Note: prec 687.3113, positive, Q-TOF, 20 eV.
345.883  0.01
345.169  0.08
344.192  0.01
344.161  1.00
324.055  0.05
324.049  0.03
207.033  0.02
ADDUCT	[2M+H]+
FORMULA	C18H21N3O4
FRAGMENTS	344.161 C18H22N3O4+
